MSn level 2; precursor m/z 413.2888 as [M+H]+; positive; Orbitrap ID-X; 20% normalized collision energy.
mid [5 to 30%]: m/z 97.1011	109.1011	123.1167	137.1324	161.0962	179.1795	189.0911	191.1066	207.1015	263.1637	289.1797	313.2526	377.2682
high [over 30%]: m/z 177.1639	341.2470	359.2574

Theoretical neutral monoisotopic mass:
412.2825
Provide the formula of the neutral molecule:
C23H40O6
Formula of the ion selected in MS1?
C23H41O6+
Structural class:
Lipids and lipid-like molecules > Prenol lipids > Diterpenoids
SMILES:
CC(=CC(C)CC(CO)CC(C)CC(C)C(C)O)C=C(CC(C)C(=O)O)C(=O)O
